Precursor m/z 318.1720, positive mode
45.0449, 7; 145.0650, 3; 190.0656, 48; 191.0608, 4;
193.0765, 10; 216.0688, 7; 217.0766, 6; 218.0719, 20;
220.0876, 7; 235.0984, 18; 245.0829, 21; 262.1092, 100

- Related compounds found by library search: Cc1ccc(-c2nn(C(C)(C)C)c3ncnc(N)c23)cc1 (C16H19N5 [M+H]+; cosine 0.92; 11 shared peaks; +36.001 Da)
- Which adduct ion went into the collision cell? [M+H]+
- Possible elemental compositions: C19H19N5 (+2.1 ppm), C8H22ClF2N9 (-2.4 ppm), C11H20F5N5 (+2.6 ppm), C13H26F3NO2S (+3.4 ppm); 12 CHNOPSFCl formulas within 5 ppm
- Identify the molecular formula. C19H19N5
- Notes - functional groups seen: benzene ring, pyrazole, pyrimidine
- Which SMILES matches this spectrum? c12ccccc1c(-c1nn(C(C)(C)C)c3ncnc(N)c13)ccc2
- Instrument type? Orbitrap ID-X
- CE: NCE 60%
